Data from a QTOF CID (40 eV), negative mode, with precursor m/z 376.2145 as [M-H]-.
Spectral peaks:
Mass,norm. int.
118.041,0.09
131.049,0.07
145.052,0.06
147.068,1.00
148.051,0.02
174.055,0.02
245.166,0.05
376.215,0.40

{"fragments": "147.068 C7H7N4-, 145.052 C7H5N4-, 118.041 C6H4N3-", "formula": "C22H27N5O", "groups": "amide; tertiary amine; benzene ring; pyridine; piperidine; imidazole", "smiles": "CC(C(=O)NCc1nc2cccnc2[nH]1)N1CCC(Cc2ccccc2)CC1"}
